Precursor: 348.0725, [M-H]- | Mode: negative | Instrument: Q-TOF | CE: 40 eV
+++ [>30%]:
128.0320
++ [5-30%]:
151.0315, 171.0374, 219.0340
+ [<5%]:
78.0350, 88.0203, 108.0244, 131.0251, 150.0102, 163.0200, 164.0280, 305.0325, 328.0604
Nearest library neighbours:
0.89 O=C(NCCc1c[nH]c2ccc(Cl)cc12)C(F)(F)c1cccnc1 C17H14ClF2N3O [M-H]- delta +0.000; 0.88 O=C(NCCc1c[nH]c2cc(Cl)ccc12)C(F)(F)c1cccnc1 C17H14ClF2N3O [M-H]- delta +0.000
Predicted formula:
C17H14ClF2N3O
Give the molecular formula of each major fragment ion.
219.0340 C11H8ClN2O-, 171.0374 C7H5F2N2O-, 151.0315 C7H4FN2O-, 131.0251 C7H3N2O-, 128.0320 C6H4F2N-
Q: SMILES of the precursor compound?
O=C(NCCc1c[nH]c2c(Cl)cccc12)C(F)(F)c1cccnc1
